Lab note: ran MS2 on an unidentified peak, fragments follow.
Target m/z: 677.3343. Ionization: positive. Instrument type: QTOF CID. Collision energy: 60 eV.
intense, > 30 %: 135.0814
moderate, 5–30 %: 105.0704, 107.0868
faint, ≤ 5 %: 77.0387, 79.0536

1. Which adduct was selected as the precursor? [2M+H]+
2. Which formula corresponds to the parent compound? C20H22N2O3
3. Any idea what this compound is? N-[(2-methoxy-5-methylphenyl)methyl]-N-methyl-2-(2-oxo-2,3-dihydro-1H-indol-3-yl)acetamide
4. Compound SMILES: COc1ccc(C)cc1CN(C)C(=O)CC1C(=O)Nc2ccccc21
